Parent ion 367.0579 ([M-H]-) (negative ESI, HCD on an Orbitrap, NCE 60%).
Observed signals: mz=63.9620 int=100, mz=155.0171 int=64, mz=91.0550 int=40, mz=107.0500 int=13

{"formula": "C19H16N2O2S2", "smiles": "Cc1ccc(S(=O)(=O)Nc2cc(-c3ccc(C#N)s3)ccc2C)cc1"}
